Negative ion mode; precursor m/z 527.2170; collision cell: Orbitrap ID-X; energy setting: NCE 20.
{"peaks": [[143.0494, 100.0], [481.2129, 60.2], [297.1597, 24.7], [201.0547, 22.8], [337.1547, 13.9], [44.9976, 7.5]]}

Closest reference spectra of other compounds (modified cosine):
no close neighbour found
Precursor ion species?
[M+HCOO]-
What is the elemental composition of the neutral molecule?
C30H30N2O4
Structure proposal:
O=C(COc1ccc2ccccc2c1)NC1CCCCC1NC(=O)COc1ccc2ccccc2c1
